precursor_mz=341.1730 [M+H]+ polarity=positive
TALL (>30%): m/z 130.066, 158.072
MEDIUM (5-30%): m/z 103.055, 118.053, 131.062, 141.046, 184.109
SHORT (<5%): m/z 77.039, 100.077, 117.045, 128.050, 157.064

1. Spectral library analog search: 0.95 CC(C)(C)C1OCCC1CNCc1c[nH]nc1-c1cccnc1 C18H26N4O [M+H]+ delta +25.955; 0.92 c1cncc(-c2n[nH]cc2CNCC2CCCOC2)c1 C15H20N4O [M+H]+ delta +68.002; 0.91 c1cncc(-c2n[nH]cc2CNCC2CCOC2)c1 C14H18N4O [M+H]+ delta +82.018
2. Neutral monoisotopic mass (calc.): 340.1648
3. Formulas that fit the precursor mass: C16H33ClOS2 (-1.2 ppm), C15H29ClO6 (+1.3 ppm), C19H23F3O2 (+2.1 ppm), C17H20N6O2 (+2.8 ppm), C18H29O2PS (+9.2 ppm); 49 CHNOPSFCl formulas within 10 ppm
4. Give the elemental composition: C17H20N6O2
5. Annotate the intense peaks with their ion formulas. 184.109 C8H14N3O2+; 158.072 C9H8N3+; 141.046 C9H5N2+; 131.062 C8H7N2+; 118.053 C7H6N2+
6. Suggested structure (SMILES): c1ncccc1-c1n[nH]cc1CN1CC(C)OC(c2nc(C)no2)C1
7. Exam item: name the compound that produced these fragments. (2R,6R)-2-methyl-6-(3-methyl-1,2,4-oxadiazol-5-yl)-4-{[3-(pyridin-3-yl)-1H-pyrazol-4-yl]methyl}morpholine
8. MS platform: Bruker timsTOF Pro 2
9. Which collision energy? 40 eV
10. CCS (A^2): 174.1
